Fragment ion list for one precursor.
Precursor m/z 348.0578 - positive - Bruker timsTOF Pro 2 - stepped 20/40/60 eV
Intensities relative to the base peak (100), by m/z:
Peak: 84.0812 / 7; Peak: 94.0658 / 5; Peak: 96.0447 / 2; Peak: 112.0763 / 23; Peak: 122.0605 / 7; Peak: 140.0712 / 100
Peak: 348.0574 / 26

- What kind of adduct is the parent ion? [M+H]+
- neutral_monoisotopic_mass: 347.0495
- Ion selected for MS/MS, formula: C16H15ClN3O2S+
- What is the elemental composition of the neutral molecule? C16H14ClN3O2S
- Structure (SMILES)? CN1CCC(c2nc(-c3sc4ccccc4c3Cl)no2)CC1=O
